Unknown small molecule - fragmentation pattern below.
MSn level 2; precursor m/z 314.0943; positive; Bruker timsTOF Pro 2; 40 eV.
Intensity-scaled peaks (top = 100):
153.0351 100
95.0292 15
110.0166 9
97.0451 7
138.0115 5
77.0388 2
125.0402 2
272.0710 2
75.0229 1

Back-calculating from [M+H]+, 314.0943 - 1.0073 yields a neutral mass of 313.0870 Da.
With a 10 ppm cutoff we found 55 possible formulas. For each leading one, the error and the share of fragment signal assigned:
C13H13F2N3O4 -1.2 ppm, 100%
C16H12FN3O3 +2.4 ppm, 100%
C14H14F3N3S +3.1 ppm, 100%
Fragment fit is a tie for C16H12FN3O3 and C13H13F2N3O4. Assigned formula C16H12FN3O3 (+2.4 ppm, RDBE 12).
Diagnostic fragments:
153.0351 C8H6FO2+, loss of C8H7N3O
97.0451 C6H6F+, loss of C10H7N3O3
95.0292 C6H4F+, loss of C10H9N3O3
Our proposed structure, COc1ccc(F)cc1C(=O)Nc1cccc(-c2nnco2)c1, matches the formula C16H12FN3O3.
